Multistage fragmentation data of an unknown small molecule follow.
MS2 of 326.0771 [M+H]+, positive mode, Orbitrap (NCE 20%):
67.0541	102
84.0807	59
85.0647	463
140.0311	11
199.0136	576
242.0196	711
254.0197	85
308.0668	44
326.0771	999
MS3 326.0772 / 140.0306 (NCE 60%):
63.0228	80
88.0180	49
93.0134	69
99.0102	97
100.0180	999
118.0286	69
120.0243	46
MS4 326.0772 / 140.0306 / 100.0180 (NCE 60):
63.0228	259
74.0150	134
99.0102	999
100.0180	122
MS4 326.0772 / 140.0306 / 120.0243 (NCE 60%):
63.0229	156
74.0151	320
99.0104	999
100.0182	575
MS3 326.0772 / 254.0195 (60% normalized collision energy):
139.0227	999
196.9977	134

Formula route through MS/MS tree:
C14H14F2N3O2S+, minus C4H8O gives C10H6F2N3OS+
Identify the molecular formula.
C14H13F2N3O2S
Can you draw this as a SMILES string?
O=C(NCC1CCCO1)c1nnc(-c2c(F)cccc2F)s1
